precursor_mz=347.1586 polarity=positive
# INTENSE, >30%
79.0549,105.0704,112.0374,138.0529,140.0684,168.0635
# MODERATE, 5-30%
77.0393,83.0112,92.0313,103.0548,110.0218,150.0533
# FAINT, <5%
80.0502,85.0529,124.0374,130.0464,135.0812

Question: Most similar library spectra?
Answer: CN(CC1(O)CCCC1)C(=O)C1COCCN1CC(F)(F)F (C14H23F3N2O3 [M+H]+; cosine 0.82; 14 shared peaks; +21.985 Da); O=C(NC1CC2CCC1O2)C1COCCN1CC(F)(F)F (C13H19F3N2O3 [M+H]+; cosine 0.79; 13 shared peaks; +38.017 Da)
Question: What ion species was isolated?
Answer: [M+H]+
Question: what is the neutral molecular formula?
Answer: C16H21F3N2O3
Question: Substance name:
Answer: N-[(2-methoxy-3-methylphenyl)methyl]-4-(2,2,2-trifluoroethyl)morpholine-3-carboxamide
Question: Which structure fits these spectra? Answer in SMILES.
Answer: COc1c(C)cccc1CNC(=O)C1COCCN1CC(F)(F)F
Question: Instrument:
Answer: Bruker timsTOF Pro 2
Question: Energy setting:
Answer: 60 eV
Question: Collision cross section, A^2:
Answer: 173.7
